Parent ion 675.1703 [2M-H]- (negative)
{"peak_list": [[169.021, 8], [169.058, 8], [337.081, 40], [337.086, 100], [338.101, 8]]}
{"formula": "C16H16F2N2O2S", "smiles": "c1ccc(CN2CCCc3cc(F)c(F)cc32)c(S(N)(=O)=O)c1", "instrument": "Bruker timsTOF Pro 2", "collision_energy": "40 eV", "ccs": "243.1"}
